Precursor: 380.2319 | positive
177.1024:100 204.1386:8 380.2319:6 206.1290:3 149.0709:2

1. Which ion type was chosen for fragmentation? [M+H]+
2. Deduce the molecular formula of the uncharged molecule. C23H29N3O2
3. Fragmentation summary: 204.1386 C13H18NO+, 177.1024 C10H13N2O+
4. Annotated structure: CCN(C)c1ccccc1NC(=O)N1CC2(CCOCC2)C1c1ccccc1
5. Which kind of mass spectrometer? Orbitrap ID-X
6. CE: NCE 20%
